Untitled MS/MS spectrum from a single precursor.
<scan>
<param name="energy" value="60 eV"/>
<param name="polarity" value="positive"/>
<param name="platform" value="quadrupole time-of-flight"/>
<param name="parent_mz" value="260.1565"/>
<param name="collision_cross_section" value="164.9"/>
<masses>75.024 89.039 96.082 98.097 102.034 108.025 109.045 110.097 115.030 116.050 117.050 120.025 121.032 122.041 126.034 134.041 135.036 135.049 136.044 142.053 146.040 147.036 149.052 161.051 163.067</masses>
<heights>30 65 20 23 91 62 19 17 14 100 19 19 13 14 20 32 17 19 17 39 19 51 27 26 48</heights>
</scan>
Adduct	[M+H]+
Formula	C15H18FN3
Smiles	N#Cc1ccc(N2CCN3CCCCC3C2)c(F)c1
